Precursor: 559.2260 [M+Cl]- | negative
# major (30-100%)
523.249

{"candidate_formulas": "C19H37F5N6O3S (-0.4 ppm), C27H36N6O3S (-0.7 ppm), C16H41FN8O6S2 (-1.6 ppm); 143 CHNOPSFCl formulas within 5 ppm", "formula": "C27H36N6O3S", "fragments": "523.249 C27H35N6O3S-", "groups": "tertiary amine; aniline nitrogen; sulfonamide; benzene ring; pyrrolidine; pyrimidine", "name": "Fedratinib", "smiles": "C1CCCN1CCOc1ccc(Nc2ncc(C)c(Nc3cccc(S(=O)(=O)NC(C)(C)C)c3)n2)cc1", "instrument": "Orbitrap ID-X", "collision_energy": "NCE 15"}
